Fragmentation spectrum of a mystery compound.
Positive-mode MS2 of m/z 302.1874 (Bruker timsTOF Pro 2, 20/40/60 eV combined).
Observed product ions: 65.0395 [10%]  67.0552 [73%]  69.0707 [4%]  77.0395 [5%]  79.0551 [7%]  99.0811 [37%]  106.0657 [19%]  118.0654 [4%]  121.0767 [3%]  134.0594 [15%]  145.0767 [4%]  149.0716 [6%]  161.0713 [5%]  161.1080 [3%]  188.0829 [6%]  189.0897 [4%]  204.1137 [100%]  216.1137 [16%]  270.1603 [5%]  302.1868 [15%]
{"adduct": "[M+H]+", "formula": "C17H23N3O2", "smiles": "n1c(CC)noc1-c1ccc(C)c(NC(COC)C2CC2)c1"}
